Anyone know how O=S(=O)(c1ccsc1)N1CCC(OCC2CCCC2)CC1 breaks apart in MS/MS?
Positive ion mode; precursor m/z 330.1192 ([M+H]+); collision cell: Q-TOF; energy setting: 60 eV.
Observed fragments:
S [above 30% of base peak] at m/z 82.066 [C5H8N+],82.996 [C4H3S+],84.081 [C5H10N+],98.991,100.076 [C5H10NO+],146.958 [C4H3O2S2+].
M [5-30%] at m/z 68.050 [C4H6N+],76.952.
